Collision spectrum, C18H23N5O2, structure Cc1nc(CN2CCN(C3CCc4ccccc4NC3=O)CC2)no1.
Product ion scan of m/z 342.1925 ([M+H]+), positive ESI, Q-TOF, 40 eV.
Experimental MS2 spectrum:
#1 98.0849	999
#2 258.1614	233
#3 132.0819	231
#4 201.1030	144
#5 97.0770	91
#6 83.0614	66
#7 106.0659	64
#8 173.1088	56
#9 158.0608	39
#10 130.0662	37
#11 230.1662	32
#12 124.0999	29
CCS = 184.4
